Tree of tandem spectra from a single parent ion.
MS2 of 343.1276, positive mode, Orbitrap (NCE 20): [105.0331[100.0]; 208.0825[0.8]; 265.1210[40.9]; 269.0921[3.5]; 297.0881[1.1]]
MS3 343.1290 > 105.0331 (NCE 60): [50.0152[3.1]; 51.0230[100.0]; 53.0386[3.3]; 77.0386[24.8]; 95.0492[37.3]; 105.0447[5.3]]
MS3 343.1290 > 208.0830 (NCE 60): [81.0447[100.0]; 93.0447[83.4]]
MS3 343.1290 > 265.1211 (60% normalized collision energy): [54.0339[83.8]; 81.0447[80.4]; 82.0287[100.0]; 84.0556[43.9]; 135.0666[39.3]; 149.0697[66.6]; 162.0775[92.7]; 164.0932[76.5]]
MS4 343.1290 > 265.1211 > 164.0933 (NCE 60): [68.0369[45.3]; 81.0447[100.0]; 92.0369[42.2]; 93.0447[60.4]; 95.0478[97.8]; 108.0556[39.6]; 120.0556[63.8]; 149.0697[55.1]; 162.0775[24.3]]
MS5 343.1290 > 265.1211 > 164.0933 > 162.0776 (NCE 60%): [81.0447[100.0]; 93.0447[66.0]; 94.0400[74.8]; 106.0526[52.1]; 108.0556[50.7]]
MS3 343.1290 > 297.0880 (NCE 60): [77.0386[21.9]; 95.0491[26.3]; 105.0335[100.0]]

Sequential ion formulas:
C18H19N2O5+ -(C11H14N2O4)-> C7H5O+
C18H19N2O5+ -(C8H7O2)-> C10H12N2O3+
C18H19N2O5+ -(C2H6O)-> C16H13N2O4+
What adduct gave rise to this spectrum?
[M+H]+
Based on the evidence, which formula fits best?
C18H18N2O5
Which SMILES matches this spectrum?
CCOC(=O)C(Cc1ccc([N+](=O)[O-])cc1)NC(=O)c1ccccc1
